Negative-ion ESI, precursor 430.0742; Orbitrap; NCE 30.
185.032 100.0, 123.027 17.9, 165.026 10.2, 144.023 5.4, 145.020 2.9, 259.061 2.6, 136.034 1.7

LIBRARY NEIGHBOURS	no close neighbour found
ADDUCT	[M-H]-
CANDIDATE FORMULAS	C13H25ClF3NO5S2 (0.0 ppm), C17H11F6N5O2 (-0.5 ppm), C15H16F2N5O6P (+2.0 ppm); 134 CHNOPSFCl formulas within 5 ppm
FORMULA	C17H11F6N5O2
SMILES	O=C(NCc1ccc(OC(F)(F)F)cc1)c1nnn(-c2ccc(C(F)(F)F)cc2)n1
